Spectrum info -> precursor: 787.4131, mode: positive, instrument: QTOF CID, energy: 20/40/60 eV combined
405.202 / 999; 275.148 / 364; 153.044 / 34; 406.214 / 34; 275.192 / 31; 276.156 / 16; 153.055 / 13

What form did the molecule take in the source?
[2M+Na]+
Which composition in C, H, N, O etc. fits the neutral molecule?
C20H26N6O2
Which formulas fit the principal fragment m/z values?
405.202 C20H26N6NaO2+, 275.148 C12H20N4NaO2+, 153.044 C10H5N2+
SMILES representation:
COCCN1C(=O)CC(CNCc2cccc3cn[nH]c23)C1c1cnn(C)c1
